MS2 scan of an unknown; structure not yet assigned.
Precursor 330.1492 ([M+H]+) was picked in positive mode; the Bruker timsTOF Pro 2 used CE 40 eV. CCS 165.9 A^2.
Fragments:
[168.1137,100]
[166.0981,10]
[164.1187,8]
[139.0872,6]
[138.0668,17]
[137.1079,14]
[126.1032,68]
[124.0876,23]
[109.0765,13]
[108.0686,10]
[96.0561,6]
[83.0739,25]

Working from [M+H]+: M = 330.1492 - 1.0073 = 329.1419 Da.
Of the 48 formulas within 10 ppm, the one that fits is C14H23N3O4S (+3.0 ppm, RDBE 5).
Peak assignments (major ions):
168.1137 C8H14N3O+, loss of C6H10O3S
166.0981 C8H12N3O+, loss of C6H12O3S
138.0668 C6H8N3O+, loss of C8H16O3S
137.1079 C8H13N2+, loss of C6H11NO4S
126.1032 C6H12N3+, loss of C8H12O4S
124.0876 C6H10N3+, loss of C8H14O4S
109.0765 C6H9N2+, loss of C8H15NO4S
108.0686 C6H8N2+, loss of C8H16NO4S
83.0739 C5H9N+, loss of C9H15N2O4S
Substructure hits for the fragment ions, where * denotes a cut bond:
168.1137 *N1CCCC(c2noc(C)n2)C1
166.0981 *N1CCCC(c2noc(C)n2)C1
83.0739 *C1CCCN(*)C1
It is 1-[3-(5-methyl-1,2,4-oxadiazol-3-yl)piperidin-1-yl]-2-(propane-2-sulfonyl)propan-1-one, C14H23N3O4S; SMILES string Cc1nc(C2CCCN(C(=O)C(C)S(=O)(=O)C(C)C)C2)no1.
